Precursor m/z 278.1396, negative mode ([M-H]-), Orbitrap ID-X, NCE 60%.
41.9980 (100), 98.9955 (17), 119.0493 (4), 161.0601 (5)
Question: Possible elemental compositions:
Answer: C13H23F2NOS (+0.1 ppm), C15H21NO4 (-0.7 ppm), C12H22FNO5 (-4.7 ppm), C8H18F5N5 (-4.9 ppm); 9 CHNOPSFCl formulas within 5 ppm
Question: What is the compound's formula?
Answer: C15H21NO4
Question: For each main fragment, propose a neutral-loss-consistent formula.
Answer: 161.0601 C10H9O2-; 98.9955 C3HNO3-; 41.9980 CNO-
Question: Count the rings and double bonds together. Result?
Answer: 6
Question: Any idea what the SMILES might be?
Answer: CC(c1ccccc1)C(NC(=O)OC(C)(C)C)C(=O)O
